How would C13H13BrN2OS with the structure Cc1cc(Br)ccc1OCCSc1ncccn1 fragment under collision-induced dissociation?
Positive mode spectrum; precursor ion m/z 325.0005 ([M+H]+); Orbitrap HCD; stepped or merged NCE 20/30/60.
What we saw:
1) peak 139.0321 / 999 C6H7N2S+
2) peak 80.0495 / 254
3) peak 98.0060 / 81
4) peak 81.0573 / 44
5) peak 113.0170 / 40 C4H5N2S+
6) peak 325.0002 / 38 C13H14BrN2OS+
7) peak 71.9903 / 28
